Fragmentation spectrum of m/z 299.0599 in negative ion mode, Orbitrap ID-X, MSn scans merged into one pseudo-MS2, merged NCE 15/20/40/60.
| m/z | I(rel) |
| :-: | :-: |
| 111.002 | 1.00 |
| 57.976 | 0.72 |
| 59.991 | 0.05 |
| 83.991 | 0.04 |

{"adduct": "[M-H]-", "candidate_formulas": "C14H12N4O2S (-3.1 ppm), C8H11F3N4O5 (-3.3 ppm), C14H9FN4O3 (+4.4 ppm); 25 CHNOPSFCl formulas within 5 ppm", "formula": "C14H12N4O2S", "precursor_ion": "C14H11N4O2S-", "rdbe": "11", "smiles": "O=c1[nH]c2ccccc2c(=O)n1CCSc1ncccn1"}
